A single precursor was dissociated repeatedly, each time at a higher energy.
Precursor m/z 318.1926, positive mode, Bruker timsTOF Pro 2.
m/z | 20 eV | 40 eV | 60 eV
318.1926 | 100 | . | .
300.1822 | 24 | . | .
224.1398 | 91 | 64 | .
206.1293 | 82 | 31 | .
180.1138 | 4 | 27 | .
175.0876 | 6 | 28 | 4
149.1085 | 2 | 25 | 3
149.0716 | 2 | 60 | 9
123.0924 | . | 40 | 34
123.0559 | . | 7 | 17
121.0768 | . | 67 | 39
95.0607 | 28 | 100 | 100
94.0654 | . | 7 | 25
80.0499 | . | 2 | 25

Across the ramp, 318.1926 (C16H24N5O2+) is the base peak at the low end and 95.0607 (C5H7N2+) at the high end.
{"adduct": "[M+H]+", "formula": "C16H23N5O2", "smiles": "Cc1n[nH]cc1CN(C)C(=O)c1c2c(nn1C)C(C)OC(C)C2"}
